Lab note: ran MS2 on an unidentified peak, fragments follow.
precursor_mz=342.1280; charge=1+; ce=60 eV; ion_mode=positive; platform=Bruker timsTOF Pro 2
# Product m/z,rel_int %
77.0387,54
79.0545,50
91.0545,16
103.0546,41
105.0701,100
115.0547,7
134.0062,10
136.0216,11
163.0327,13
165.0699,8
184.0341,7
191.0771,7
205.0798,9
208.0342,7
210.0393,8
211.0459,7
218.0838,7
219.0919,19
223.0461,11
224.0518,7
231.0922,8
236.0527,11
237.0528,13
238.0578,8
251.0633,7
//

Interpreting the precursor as [M+H]+ gives M = 342.1280 - 1.0073, i.e. 341.1207 Da.
Only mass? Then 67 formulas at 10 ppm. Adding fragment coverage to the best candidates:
C9H21FN7O2PS +2.4 ppm, 88%
C18H19N3O2S +2.7 ppm, 100%
C10H15N9O5 +3.3 ppm, 88%
C10H15F4N7O2 -4.7 ppm, 90%
C11H19F3N5O2P -6.2 ppm, 89%
The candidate C18H19N3O2S wins on explained fragment intensity; error +2.7 ppm, RDBE 11.
Proposed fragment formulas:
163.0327 C8H7N2S+, loss of C10H13NO2
134.0062 C7H4NS+, loss of C11H16N2O2
115.0547 C9H7+, loss of C9H13N3O2S
105.0701 C8H9+, loss of C10H11N3O2S
103.0546 C8H7+, loss of C10H13N3O2S
91.0545 C7H7+, loss of C11H13N3O2S; benzyl/tropylium
79.0545 C6H7+, loss of C12H13N3O2S
77.0387 C6H5+, loss of C12H15N3O2S; phenyl
Explained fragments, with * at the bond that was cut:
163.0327 *Cn1ccc(-c2ccsc2)n1
105.0701 *Cc1cccc(C*)c1
103.0546 *Cc1cccc(C*)c1
79.0545 *c1cccc(*)c1
Result: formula C18H19N3O2S, SMILES COCc1cccc(CNC(=O)Cn2ccc(-c3ccsc3)n2)c1
